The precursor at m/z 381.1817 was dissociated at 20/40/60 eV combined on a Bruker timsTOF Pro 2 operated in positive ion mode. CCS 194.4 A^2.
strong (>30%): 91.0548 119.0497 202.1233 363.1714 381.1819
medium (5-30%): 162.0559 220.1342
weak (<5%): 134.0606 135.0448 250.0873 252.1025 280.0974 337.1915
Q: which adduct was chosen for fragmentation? [M+H]+
Which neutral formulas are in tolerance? C22H24N2O4 (+2.1 ppm), C19H28ClF3O2 (+3.8 ppm), C19H25F5O2 (-8.0 ppm), C27H24O2 (-8.4 ppm); 84 CHNOPSFCl formulas within 10 ppm
What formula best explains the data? C22H24N2O4
Peak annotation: 363.1714 C22H23N2O3+, 202.1233 C13H16NO+, 162.0559 C9H8NO2+, 119.0497 C8H7O+, 91.0548 C7H7+
What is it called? [3-(piperidine-1-carbonyl)phenyl]methyl 2-oxo-1H,2H,5H,6H,7H-cyclopenta[b]pyridine-3-carboxylate
Best-matching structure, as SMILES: c1(=O)[nH]c2c(cc1C(=O)OCc1cccc(C(=O)N3CCCCC3)c1)CCC2
